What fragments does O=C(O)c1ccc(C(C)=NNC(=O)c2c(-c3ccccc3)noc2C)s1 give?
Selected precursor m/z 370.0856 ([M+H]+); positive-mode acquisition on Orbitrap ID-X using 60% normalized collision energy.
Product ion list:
Low, ≤ 5 %:
105.0449,118.0653,146.0603,153.0007
Mid, 5–30 %:
43.0179,95.0493,97.0108,116.0497,124.0218,141.0007,168.0117
High, > 30 %:
144.0446
